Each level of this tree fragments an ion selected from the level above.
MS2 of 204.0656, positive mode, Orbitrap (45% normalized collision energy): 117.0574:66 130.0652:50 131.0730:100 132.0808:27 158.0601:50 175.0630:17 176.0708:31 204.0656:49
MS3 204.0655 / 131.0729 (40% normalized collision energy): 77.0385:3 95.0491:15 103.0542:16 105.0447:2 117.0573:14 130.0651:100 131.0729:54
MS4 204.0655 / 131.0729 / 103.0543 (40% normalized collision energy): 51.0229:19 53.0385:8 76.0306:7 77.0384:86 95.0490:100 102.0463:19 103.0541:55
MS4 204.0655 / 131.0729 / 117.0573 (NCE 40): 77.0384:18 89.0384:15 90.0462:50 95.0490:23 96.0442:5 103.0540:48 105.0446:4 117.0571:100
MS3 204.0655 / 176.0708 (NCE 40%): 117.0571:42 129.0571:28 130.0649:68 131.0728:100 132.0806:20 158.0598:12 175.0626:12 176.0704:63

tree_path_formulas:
C11H10NO3+, minus C2HO3 gives C9H9N+, minus CH2N gives C8H7+
C11H10NO3+, minus C2HO3 gives C9H9N+, minus CH2 gives C8H7N+
C11H10NO3+, minus CO gives C10H10NO2+
ADDUCT: [M+H]+
FORMULA: C11H9NO3
SMILES: Cc1nc(-c2ccco2)ccc1C(=O)O
